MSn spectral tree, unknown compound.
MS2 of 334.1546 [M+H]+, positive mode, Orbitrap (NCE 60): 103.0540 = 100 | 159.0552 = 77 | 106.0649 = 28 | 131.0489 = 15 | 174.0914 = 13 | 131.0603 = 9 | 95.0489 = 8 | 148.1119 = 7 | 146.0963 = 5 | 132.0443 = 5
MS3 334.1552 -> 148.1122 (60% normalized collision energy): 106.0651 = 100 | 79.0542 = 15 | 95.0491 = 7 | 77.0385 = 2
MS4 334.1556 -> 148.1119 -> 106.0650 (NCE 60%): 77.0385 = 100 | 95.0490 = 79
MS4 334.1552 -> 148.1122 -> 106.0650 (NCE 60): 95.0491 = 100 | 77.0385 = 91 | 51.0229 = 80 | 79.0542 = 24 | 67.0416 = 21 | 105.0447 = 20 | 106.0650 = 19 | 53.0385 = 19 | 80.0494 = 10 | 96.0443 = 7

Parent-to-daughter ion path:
C20H20N3O2+ -(C10H6N2O2)-> C10H14N+ -(C3H6)-> C7H8N+
C20H20N3O2+ -(C10H6N2O2)-> C10H14N+ -(C3H6)-> C7H8N+
Write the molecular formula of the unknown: C20H19N3O2. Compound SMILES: CC1Cc2ccccc2N(C(=O)Cc2n[nH]c(=O)c3ccccc23)C1.
